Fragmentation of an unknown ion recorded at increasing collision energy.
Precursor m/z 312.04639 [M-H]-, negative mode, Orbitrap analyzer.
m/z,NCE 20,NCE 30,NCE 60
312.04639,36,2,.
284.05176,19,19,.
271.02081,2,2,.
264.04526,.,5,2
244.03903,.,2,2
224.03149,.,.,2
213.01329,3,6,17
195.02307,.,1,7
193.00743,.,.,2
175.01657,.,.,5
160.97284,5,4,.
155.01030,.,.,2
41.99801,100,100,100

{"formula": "C12H9F6NO2", "smiles": "CC1NC(=O)OC1c1cc(C(F)(F)F)cc(C(F)(F)F)c1"}
